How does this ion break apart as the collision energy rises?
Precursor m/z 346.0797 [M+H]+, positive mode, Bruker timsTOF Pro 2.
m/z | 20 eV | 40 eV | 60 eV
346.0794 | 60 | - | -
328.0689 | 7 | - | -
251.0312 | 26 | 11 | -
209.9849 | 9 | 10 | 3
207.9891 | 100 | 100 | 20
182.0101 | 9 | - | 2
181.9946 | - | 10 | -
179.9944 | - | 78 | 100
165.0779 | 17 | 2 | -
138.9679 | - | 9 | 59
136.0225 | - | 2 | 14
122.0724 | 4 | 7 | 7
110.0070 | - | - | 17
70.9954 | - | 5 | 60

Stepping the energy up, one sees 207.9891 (C9H6NOS2+) lose its lead to 179.9944 (C8H6NS2+).
State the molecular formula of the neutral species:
C15H15N5OS2
Structure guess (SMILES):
Cc1nc(-c2ccsc2)sc1C(=O)NCCNc1ncccn1
